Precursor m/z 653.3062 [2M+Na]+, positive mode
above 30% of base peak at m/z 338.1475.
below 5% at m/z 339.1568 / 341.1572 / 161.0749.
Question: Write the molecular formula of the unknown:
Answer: C17H21N3O3
Question: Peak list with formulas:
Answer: 338.1475 C17H21N3NaO3+
Question: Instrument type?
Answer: Bruker timsTOF Pro 2
Question: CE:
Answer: 60 eV
Question: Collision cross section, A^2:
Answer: 259.5
